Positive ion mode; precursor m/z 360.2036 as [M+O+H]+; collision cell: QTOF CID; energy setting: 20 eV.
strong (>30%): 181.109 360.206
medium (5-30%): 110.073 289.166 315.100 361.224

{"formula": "C18H25N5O2", "smiles": "C1CN(CC(=O)N(CC)Cc2ccccc2)CC(c2nc(C)n[nH]2)O1"}
